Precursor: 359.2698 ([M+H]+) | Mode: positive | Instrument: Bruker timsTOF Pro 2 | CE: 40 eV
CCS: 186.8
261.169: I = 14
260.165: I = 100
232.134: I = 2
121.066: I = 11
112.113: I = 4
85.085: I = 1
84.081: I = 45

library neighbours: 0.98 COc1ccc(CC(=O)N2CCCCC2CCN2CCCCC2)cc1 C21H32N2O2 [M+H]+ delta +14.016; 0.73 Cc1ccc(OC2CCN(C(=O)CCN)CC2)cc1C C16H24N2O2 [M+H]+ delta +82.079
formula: C22H34N2O2
groups: amide, methoxy, tertiary amine, benzene ring, piperidine
name: 1-{2-[2-(azepan-1-yl)ethyl]piperidin-1-yl}-2-(4-methoxyphenyl)ethan-1-one
smiles: COc1ccc(CC(=O)N2CCCCC2CCN2CCCCCC2)cc1
